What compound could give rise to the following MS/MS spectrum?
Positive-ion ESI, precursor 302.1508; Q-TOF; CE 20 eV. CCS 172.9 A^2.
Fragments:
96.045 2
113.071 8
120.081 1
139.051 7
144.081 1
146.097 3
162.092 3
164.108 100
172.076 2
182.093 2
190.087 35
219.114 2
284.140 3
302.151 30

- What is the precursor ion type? [M+H]+
- What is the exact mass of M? 301.1426
- Elemental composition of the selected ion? C16H20N3O3+
- Give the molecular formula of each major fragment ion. 190.087 C11H12NO2+, 164.108 C10H14NO+, 113.071 C5H9N2O+
- Label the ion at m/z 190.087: C11H12NO2+
- The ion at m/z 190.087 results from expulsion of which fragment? C5H8N2O
- What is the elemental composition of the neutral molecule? C16H19N3O3
- How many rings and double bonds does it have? 9
- List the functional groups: urea, benzene ring, morpholine
- Compound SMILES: Cc1conc1CNC(=O)N1CCOC(c2ccccc2)C1
- Putative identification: N-[(4-methyl-1,2-oxazol-3-yl)methyl]-2-phenylmorpholine-4-carboxamide
